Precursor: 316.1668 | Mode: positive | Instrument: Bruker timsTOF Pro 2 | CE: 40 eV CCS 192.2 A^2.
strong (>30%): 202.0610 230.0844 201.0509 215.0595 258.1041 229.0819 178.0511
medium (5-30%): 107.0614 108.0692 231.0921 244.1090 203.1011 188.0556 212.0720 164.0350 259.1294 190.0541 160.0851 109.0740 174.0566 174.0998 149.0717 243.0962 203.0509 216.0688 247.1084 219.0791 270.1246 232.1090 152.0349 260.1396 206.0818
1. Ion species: [M+H]+
2. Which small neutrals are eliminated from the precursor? C2H6O (ethanol) to 270.1246
3. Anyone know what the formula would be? C17H21N3O3
4. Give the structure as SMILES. CCOc1cc(NC(=O)c2cc(C)nc(C)n2)cc(OCC)c1
